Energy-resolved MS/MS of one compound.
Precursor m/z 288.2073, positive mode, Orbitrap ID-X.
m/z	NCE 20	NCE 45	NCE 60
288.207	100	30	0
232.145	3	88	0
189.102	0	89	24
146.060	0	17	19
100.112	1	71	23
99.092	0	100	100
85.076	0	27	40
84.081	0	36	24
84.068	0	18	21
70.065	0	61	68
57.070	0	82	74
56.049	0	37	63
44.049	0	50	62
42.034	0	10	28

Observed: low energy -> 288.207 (C17H26N3O+) base peak; high energy -> 99.092 (C5H11N2+) base peak.
1. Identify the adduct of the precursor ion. [M+H]+
2. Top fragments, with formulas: 232.145 C13H18N3O+; 189.102 C11H13N2O+; 146.060 C9H8NO+; 100.112 C6H14N+; 99.092 C5H11N2+; 85.076 C4H9N2+; 84.081 C5H10N+; 84.068 C4H8N2+
3. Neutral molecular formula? C17H25N3O
4. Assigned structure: C(#N)c1cccc(OCCN2CCN(CC(C)C)CC2)c1
